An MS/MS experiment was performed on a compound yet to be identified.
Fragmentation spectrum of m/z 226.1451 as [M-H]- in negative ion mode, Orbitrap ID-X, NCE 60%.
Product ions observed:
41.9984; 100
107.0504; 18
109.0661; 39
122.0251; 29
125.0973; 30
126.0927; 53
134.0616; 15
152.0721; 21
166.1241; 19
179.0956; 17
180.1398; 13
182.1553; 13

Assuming [M-H]-, what neutral mass results? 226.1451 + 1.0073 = 227.1524 Da.
There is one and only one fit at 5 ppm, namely C12H21NO3 (error +1.0 ppm, RDBE 3).
Fragment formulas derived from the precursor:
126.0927 C7H12NO-, loss of C5H8O2
125.0973 C8H13O-, loss of C4H7NO2
122.0251 C6H4NO2-, loss of C6H16O
109.0661 C7H9O-, loss of C5H11NO2
41.9984 CNO-, loss of C11H20O2; cyanate
Portions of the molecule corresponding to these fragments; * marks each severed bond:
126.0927 *NC(=O)CC1(*)CCCC1
The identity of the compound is CC(C)(C)NC(=O)CC1(C(=O)O)CCCC1, formula C12H21NO3.
